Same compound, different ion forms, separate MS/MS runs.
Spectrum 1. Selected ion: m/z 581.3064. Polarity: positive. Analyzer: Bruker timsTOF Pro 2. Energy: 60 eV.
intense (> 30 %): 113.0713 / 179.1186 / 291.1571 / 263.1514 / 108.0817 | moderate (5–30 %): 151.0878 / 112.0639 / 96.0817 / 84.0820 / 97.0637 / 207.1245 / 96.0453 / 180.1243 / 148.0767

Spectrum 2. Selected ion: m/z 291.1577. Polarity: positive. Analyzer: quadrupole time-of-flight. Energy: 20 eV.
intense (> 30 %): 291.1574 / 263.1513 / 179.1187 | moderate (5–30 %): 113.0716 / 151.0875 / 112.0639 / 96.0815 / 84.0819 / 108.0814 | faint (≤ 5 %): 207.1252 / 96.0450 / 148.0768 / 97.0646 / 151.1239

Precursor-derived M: 290.1496 from 581.3064 as [2M+H]+; 290.1504 from 291.1577 as [M+H]+.
formula: C13H18N6O2
fragments: from the [2M+H]+ precursor, 291.1571 C13H19N6O2+, 151.0878 C8H11N2O+, 113.0713 C5H9N2O+, 108.0817 C7H10N+, 96.0817 C6H10N+
smiles: Cn1nncc1CC(=O)NC1CCCC1Oc1cn[nH]c1
